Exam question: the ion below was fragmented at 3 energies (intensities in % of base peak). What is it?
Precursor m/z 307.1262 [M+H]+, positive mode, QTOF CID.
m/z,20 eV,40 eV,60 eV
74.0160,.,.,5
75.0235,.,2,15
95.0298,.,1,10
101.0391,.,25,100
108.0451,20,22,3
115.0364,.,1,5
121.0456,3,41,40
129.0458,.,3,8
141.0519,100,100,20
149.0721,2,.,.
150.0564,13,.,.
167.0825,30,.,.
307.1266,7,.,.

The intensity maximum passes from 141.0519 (C8H7F2+) at low energy to 101.0391 (C8H5+) at high energy.
- Which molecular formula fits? C16H16F2N2O2
- Compound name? 3-cyclopropyl-N-[(1S)-1-(2,4-difluorophenyl)ethyl]-5-methyl-1,2-oxazole-4-carboxamide
- Suggested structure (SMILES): C(=O)(NC(C)c1ccc(F)cc1F)c1c(C2CC2)noc1C
